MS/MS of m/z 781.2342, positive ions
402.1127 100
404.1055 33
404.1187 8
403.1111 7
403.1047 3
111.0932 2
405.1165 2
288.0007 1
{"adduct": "[2M+Na]+", "formula": "C17H22ClN5OS", "fragments": "402.1127 C17H22ClN5NaOS+", "smiles": "CCN1CCN(C(=O)C(C)Sc2nnc(-c3ccc(Cl)cc3)[nH]2)CC1", "name": "2-{[5-(4-chlorophenyl)-4H-1,2,4-triazol-3-yl]sulfanyl}-1-(4-ethylpiperazin-1-yl)propan-1-one", "instrument": "Bruker timsTOF Pro 2", "collision_energy": "stepped 20/40/60 eV"}
